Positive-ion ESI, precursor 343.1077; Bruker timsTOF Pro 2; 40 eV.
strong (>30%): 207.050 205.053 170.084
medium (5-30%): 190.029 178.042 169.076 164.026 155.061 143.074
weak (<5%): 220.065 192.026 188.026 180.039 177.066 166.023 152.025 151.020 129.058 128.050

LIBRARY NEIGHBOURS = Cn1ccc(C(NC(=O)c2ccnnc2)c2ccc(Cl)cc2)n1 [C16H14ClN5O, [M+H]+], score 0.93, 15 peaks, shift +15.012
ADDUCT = [M+H]+
FORMULA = C16H15ClN6O
FRAGMENTS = 205.053 C11H10ClN2+, 188.026 C11H7ClN+, 170.084 C11H10N2+, 169.076 C11H9N2+, 155.061 C10H7N2+
SMILES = Cn1ccc(C(NC(=O)c2nccnc2N)c2ccc(Cl)cc2)n1
